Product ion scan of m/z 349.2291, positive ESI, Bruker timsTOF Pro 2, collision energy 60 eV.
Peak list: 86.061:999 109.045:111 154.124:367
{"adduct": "[M+H]+", "neutral_mass": "348.2213", "formula": "C20H29FN2O2", "precursor_ion": "C20H30FN2O2+", "fragments": "154.124 C9H16NO+; 109.045 C7H6F+; 86.061 C4H8NO+", "groups": "amide; tertiary amine; benzene ring; morpholine; aryl fluoride", "name": "4-cyclopentyl-N-[2-(3-fluorophenyl)-2-methylpropyl]morpholine-3-carboxamide", "smiles": "CC(C)(CNC(=O)C1COCCN1C1CCCC1)c1cccc(F)c1"}
